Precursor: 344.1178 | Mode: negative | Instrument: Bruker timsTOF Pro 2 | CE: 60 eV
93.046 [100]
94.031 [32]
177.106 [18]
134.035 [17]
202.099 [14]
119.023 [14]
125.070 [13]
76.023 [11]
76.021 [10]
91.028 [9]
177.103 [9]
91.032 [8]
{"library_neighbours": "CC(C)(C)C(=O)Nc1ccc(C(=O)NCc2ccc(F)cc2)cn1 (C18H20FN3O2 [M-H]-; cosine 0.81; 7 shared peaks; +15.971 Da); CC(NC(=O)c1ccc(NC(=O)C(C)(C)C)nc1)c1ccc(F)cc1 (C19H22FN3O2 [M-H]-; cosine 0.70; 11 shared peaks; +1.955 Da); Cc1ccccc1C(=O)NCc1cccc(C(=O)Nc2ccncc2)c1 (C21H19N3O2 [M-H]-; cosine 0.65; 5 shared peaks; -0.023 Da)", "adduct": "[M-H]-", "formula": "C18H20ClN3O2", "smiles": "CC(C)(C)C(=O)Nc1ccc(C(=O)NCc2ccc(Cl)cc2)cn1"}
